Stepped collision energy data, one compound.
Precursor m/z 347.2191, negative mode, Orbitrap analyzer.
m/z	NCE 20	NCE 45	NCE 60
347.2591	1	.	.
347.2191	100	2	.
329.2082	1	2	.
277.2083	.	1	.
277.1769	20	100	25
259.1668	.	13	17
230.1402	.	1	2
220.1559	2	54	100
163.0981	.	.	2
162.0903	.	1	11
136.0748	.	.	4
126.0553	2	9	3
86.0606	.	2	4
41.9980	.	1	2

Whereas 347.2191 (C17H27N6O2-) is the most intense fragment under gentle conditions, 220.1559 (C11H18N5-) prevails under harsh ones.
So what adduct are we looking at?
[M-H]-
MS2 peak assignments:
277.1769 C13H21N6O-; 259.1668 C13H19N6-; 220.1559 C11H18N5-; 162.0903 C8H10N4-
Give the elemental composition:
C17H28N6O2
Tentative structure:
CCCC(=O)NCC(=O)Nc1c(C)nc(N2CCN(C)CC2)nc1C
